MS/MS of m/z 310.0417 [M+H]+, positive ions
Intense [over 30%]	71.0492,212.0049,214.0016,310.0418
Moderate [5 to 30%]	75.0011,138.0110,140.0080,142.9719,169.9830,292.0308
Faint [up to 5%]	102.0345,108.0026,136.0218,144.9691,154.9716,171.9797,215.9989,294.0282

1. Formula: C13H12ClN3O2S
2. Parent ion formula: C13H13ClN3O2S+
3. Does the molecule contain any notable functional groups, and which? amide, benzene ring, aryl chloride
4. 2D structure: O=C(Nc1nsc(-c2ccccc2Cl)n1)C1CCCO1
5. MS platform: Bruker timsTOF Pro 2
6. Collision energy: stepped 20/40/60 eV
7. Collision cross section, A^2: 164.9
